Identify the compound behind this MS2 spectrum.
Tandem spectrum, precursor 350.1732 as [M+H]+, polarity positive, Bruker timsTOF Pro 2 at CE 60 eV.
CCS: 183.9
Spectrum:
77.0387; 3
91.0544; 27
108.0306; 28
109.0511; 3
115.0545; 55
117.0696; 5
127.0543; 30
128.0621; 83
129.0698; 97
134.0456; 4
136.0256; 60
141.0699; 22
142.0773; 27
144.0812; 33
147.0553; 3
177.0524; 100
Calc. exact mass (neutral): 349.1651. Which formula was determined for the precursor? C18H20N7O+. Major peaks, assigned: 177.0524 C6H5N6O+, 144.0812 C10H10N+, 129.0698 C10H9+, 128.0621 C10H8+, 115.0545 C9H7+. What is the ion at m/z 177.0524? C6H5N6O+. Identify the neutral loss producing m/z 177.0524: C12H15N. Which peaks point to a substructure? 91.0544 = benzyl/tropylium. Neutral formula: C18H19N7O. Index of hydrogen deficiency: 13. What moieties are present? amide; benzene ring. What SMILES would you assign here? Cc1nc(C(=O)N2Cc3ccccc3C3(CCC3)C2)nn1-c1nnc[nH]1.
